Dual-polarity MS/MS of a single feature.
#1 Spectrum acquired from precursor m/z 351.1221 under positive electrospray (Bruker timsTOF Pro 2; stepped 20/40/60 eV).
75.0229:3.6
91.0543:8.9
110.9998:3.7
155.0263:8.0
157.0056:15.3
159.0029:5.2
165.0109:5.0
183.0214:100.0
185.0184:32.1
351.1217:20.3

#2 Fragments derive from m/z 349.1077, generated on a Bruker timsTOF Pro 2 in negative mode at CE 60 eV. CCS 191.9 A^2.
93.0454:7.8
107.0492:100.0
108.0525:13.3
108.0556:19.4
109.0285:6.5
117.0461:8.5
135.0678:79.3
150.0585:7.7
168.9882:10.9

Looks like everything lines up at 350.1148 from 351.1221 as [M+H]+, 350.1150 from 349.1077 as [M-H]- neutral.
{"formula": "C16H19ClN4O3", "fragments": "from the [M-H]- precursor, 135.0678 C6H7N4-; 107.0492 C7H7O-; 93.0454 C5H5N2-", "smiles": "[nH]1cc(C2CN(Cc3cc(Cl)c4c(c3)OCCO4)CC2OC)nn1"}
